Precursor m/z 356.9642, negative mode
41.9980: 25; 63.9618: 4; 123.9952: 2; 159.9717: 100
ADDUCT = [M+Cl]-
FORMULA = C11H12Cl2N2O3S
SMILES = O=C(Nc1ccc(Cl)c(Cl)c1)NC1CCS(=O)(=O)C1
INSTRUMENT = Orbitrap ID-X
COLLISION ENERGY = NCE 60%
